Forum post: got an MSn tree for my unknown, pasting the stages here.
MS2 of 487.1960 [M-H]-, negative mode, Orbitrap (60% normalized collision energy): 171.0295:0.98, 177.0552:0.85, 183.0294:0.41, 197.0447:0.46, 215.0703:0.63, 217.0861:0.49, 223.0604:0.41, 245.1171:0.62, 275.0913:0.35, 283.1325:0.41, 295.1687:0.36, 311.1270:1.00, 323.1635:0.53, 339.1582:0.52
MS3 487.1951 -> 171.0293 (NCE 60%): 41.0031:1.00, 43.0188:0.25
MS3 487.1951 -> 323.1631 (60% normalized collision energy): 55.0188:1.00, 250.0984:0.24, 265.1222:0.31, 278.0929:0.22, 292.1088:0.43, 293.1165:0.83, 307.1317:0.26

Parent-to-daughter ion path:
C26H31O9- -(C19H24O4)-> C7H7O5-
C26H31O9- -(C5H8O6)-> C21H23O3-
{"formula": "C26H32O9", "smiles": "C=C1CC2C3(C)C(=C(O)C(=O)C2(C)C2(C(=O)OC)C(=O)C(C)OC(=O)C12C)C(C)(C)C(=O)CC3O"}
